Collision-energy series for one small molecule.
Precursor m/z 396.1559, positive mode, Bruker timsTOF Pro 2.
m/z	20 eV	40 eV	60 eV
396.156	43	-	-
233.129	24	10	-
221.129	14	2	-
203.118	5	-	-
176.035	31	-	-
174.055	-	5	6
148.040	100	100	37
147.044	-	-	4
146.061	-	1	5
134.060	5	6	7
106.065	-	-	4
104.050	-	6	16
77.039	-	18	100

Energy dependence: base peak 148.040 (C8H6NO2+) at low CE -> 77.039 (C6H5+) at high CE.
1. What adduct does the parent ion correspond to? [M+H]+
2. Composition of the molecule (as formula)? C21H21N3O5
3. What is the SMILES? CCCNC(=O)C1CN(C(=O)Cn2c(=O)oc3ccccc32)c2ccccc2O1
4. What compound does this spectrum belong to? 4-[2-(2-oxo-2,3-dihydro-1,3-benzoxazol-3-yl)acetyl]-N-propyl-3,4-dihydro-2H-1,4-benzoxazine-2-carboxamide
